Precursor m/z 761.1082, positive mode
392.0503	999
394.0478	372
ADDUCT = [2M+Na]+
NEUTRAL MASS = 369.0604
FORMULA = C15H11ClF3N5O
RDBE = 11
INSTRUMENT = Bruker timsTOF Pro 2
COLLISION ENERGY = stepped 20/40/60 eV
CCS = 247.7
